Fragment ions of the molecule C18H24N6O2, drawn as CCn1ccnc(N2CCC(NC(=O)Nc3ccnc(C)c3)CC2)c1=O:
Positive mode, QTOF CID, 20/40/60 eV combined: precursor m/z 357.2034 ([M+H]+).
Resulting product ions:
[
109.076[23%] (C6H9N2+)
124.051[3%] (C5H6N3O+)
135.056[100%] (C7H7N2O+)
150.067[3%] (C7H8N3O+)
152.082[20%] (C7H10N3O+)
178.098[7%] (C9H12N3O+)
206.129[27%] (C11H16N3O+)
223.156[48%] (C11H19N4O+)
]
